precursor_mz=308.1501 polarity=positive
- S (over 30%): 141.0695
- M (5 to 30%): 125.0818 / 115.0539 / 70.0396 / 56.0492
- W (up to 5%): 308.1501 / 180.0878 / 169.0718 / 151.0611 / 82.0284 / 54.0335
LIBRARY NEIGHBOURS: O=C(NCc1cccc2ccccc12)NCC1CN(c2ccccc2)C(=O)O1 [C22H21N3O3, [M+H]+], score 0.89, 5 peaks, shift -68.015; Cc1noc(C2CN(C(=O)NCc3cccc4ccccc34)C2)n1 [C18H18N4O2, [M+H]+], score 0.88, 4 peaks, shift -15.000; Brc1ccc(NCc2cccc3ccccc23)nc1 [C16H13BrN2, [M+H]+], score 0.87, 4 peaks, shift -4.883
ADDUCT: [M+H]+
NEUTRAL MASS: 307.1433
FORMULA: C17H17N5O
RDBE: 12
SMILES: c1cc(CNC(=O)N2CC(n3nccn3)C2)c2ccccc2c1
INSTRUMENT: Orbitrap ID-X
COLLISION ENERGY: merged NCE 15/20/60
